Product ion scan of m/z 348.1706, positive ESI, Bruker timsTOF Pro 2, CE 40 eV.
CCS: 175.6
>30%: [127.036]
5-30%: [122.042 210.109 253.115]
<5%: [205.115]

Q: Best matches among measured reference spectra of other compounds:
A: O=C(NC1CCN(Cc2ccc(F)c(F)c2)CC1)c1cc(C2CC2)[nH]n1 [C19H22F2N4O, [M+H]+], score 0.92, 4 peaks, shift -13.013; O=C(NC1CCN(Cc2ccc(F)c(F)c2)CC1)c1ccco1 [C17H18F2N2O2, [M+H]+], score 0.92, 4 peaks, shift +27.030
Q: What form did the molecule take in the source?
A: [M+H]+
Q: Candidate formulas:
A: C11H19F2N9O2 (+1.0 ppm), C16H21F4N3O (+3.6 ppm), C10H23F2N5O6 (+4.8 ppm), C14H26FN5S2 (+5.6 ppm); 48 CHNOPSFCl formulas within 10 ppm
Q: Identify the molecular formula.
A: C16H21F4N3O
Q: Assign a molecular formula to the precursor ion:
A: C16H22F4N3O+
Q: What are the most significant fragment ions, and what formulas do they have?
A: 253.115 C13H15F2N2O+; 210.109 C12H14F2N+; 122.042 C4H6F2NO+
Q: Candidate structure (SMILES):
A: CN(CC(F)F)C(=O)NC1CCN(Cc2ccc(F)c(F)c2)CC1
